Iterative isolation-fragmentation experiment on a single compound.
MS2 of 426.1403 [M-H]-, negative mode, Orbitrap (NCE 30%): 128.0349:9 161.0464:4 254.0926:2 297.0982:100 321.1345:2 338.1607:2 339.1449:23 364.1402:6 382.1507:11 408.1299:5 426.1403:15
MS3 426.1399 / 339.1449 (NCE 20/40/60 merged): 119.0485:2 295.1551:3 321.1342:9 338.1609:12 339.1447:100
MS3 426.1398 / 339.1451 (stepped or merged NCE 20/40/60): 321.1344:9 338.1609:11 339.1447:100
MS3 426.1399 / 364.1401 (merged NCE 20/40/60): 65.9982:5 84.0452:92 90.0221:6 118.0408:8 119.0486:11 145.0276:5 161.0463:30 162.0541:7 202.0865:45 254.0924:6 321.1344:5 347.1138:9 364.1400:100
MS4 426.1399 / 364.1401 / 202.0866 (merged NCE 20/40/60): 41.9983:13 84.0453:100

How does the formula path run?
C20H20N5O6-, minus C2HNO3 gives C18H19N4O3-
C20H20N5O6-, minus C2HNO3 gives C18H19N4O3-
C20H20N5O6-, minus CH2O3 gives C19H18N5O3-, minus C7H6N4O gives C12H12NO2-
Formula	C20H21N5O6
Class	Organic acids and derivatives > Carboxylic acids and derivatives > Amino acids, peptides, and analogues
Smiles	Nc1nc(=O)c2c(CCc3ccc(C(=O)NC(CCC(=O)O)C(=O)O)cc3)c[nH]c2[nH]1
Name	(2S)-2-[[4-[2-(4-hydroxy-2-imino-1,7-dihydropyrrolo[2,3-d]pyrimidin-5-yl)ethyl]benzoyl]amino]pentanedioic acid
